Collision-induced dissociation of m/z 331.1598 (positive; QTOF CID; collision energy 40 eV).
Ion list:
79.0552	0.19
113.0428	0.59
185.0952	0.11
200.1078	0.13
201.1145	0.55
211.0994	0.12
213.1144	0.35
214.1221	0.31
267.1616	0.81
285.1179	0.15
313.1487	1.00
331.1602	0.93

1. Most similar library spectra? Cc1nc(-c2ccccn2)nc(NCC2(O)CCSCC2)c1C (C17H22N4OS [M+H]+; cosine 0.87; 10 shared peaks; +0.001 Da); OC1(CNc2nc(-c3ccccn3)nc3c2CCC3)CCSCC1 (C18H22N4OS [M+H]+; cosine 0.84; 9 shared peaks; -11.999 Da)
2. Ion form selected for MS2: [M+H]+
3. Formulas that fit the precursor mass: C13H25ClF2N2O3 (+1.1 ppm), C17H22N4OS (+3.3 ppm), C13H27FO6S (+3.9 ppm), C12H22F4N4S (+7.2 ppm), C10H19FN10S (+8.0 ppm); 45 CHNOPSFCl formulas within 10 ppm
4. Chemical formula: C17H22N4OS
5. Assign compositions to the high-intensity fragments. 313.1487 C17H21N4S+; 267.1616 C16H19N4+; 113.0428 C6H9S+
6. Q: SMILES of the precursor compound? Cc1nc(-c2ccncc2)nc(NCC2(O)CCSCC2)c1C
